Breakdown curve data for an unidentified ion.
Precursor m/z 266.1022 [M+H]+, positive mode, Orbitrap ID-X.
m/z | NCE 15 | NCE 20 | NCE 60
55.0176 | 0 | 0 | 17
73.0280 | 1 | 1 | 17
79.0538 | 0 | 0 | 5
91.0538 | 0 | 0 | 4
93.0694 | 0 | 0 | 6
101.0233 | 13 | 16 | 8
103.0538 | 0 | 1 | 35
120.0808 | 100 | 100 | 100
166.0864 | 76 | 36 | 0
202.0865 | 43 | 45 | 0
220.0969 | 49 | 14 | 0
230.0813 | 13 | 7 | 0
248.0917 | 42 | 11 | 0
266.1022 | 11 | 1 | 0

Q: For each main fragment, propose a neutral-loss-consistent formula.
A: 248.0917 C13H14NO4+, 230.0813 C13H12NO3+, 220.0969 C12H14NO3+, 202.0865 C12H12NO2+, 166.0864 C9H12NO2+, 120.0808 C8H10N+, 103.0538 C8H7+, 101.0233 C4H5O3+
Q: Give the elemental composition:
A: C13H15NO5
Q: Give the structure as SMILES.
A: O=C(O)CCC(=O)NC(Cc1ccccc1)C(=O)O
